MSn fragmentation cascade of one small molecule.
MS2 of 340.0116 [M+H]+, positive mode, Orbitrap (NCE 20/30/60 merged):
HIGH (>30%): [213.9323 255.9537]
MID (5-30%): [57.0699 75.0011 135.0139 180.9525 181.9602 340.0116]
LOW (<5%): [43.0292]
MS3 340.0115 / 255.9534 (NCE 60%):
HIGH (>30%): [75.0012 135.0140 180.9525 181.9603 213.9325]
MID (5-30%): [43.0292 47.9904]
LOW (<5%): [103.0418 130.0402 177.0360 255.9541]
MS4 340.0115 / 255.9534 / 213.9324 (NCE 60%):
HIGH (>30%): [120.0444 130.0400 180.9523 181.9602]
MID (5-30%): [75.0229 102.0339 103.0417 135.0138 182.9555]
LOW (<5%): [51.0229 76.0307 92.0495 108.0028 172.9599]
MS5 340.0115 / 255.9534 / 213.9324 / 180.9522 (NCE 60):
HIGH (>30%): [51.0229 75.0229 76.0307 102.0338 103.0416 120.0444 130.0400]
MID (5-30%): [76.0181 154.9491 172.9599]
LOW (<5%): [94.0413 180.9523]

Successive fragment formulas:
C13H15BrN3OS+, minus C5H8O gives C8H7BrN3S+, minus CH2N2 gives C7H5BrNS+, minus HS gives C7H4BrN+
Q: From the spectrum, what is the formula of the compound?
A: C13H14BrN3OS
Q: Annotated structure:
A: C(C(=O)Nc1nc(-c2ccc(Br)cc2)ns1)C(C)C
